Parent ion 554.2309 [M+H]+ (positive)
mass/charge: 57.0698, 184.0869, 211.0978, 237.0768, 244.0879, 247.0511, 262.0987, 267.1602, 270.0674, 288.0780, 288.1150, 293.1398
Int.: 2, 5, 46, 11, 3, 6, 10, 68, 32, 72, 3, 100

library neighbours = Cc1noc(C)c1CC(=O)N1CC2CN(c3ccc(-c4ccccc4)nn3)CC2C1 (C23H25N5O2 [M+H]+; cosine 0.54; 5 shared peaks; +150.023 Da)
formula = C30H28FN7O3
class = Ethers
smiles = CNC(=O)c1cc(Oc2ccc(NC(=O)Nc3cc(C(C)(C)C)nn3-c3ccc4ncccc4c3)c(F)c2)ccn1
name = Rebastinib
instrument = Orbitrap ID-X
collision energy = NCE 45%
